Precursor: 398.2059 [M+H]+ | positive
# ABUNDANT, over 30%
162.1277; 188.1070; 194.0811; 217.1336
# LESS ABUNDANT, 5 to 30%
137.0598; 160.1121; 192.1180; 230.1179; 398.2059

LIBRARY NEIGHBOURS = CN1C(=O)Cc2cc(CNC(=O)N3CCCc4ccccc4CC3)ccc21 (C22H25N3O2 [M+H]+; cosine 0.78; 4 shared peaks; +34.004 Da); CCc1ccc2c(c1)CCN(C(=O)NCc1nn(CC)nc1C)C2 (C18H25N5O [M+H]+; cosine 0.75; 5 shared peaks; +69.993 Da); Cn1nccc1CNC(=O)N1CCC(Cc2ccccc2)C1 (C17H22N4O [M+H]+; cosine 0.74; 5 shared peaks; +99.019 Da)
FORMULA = C22H27N3O4
SMILES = C(NC(=O)N1CCCC1Cc1ccccc1)c1ccc(OCC(N)=O)c(OC)c1
NAME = 2-benzyl-N-{[4-(carbamoylmethoxy)-3-methoxyphenyl]methyl}pyrrolidine-1-carboxamide
INSTRUMENT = Orbitrap ID-X
COLLISION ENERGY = 20% (normalized)
